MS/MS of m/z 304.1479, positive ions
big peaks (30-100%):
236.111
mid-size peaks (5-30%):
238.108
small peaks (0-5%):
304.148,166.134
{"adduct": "[M+H]+", "formula": "C16H21N3OS", "groups": "amide, piperidine, thiophene, pyrazole", "smiles": "c1cc(CCC(=O)N2CCCCC2Cn2cccn2)cs1", "instrument": "Bruker timsTOF Pro 2", "collision_energy": "20 eV", "ccs": "165.0"}
